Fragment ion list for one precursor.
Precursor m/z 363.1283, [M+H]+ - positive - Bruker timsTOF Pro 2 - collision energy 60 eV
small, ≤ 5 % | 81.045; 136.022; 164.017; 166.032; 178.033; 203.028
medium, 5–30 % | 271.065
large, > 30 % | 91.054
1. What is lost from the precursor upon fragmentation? C7H8 (toluene) to 271.065
2. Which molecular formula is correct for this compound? C20H18N4OS
3. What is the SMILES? O=c1[nH]c(Cc2nccn2Cc2ccccc2)nc2sc3c(c12)CCC3
